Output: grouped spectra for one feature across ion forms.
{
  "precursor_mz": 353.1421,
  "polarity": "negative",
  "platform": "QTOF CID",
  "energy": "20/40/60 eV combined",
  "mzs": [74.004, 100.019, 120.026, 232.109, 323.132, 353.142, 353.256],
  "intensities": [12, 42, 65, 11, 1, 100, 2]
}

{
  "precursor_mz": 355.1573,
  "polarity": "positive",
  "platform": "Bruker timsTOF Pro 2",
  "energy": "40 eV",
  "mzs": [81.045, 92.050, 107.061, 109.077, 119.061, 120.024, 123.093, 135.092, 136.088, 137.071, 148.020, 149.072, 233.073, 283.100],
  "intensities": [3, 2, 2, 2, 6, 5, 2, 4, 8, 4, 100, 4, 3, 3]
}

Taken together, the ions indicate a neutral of 354.1494 from 353.1421 as [M-H]-; 354.1500 from 355.1573 as [M+H]+.
formula	C19H19FN4O2
fragments	from the [M-H]- precursor, 232.109 C12H14N3O2-; 120.026 C7H3FN-; 100.019 C7H2N-; 74.004 C5N-
smiles	Fc1ccc(C(=O)NC2CCOC2c2cnn(CC3CC3)c2)cc1C#N
